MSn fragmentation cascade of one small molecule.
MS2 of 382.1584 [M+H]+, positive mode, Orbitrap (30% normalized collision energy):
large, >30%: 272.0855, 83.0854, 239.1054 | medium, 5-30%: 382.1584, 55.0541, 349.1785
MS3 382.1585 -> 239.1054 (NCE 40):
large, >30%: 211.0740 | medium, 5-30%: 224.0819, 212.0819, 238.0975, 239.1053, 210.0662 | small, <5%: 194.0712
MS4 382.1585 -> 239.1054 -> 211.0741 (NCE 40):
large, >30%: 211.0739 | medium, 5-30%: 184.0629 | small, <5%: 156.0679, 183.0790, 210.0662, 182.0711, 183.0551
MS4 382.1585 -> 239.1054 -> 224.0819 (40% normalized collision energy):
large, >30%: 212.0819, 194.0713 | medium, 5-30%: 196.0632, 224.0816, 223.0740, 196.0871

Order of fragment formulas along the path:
C21H24N3O2S+ -(C7H11OS)-> C14H13N3O+ -(C2H4)-> C12H9N3O+
C21H24N3O2S+ -(C7H11OS)-> C14H13N3O+ -(CH3)-> C13H10N3O+
{"formula": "C21H23N3O2S", "smiles": "CCN1C(=O)c2cccnc2Sc2cc(NC(=O)C3CCCCC3)ccc21", "name": "N-(6-ETHYL-5-OXO-5,6-DIHYDROPYRIDO[2,3-B][1,5]BENZOTHIAZEPIN-9-YL)CYCLOHEXANECARBOXAMIDE"}
